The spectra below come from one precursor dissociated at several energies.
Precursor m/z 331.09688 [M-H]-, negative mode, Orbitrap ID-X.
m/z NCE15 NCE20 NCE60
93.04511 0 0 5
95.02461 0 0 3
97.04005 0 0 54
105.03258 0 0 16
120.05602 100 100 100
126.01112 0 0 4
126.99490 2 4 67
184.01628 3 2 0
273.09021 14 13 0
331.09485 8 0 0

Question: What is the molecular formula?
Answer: C16H17ClN4O2
Question: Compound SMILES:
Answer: Cc1cc2n(CCNC(=O)COc3ccc(Cl)cc3)ccn2n1
